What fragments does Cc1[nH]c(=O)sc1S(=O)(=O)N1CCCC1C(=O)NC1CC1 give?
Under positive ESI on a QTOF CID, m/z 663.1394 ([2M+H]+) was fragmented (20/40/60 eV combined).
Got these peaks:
strong (>30%): 155.119 [C8H15N2O+] 332.073 [C12H18N3O4S2+]
medium (5-30%): 114.002 [C4H4NOS+] 70.067 [C4H8N+]
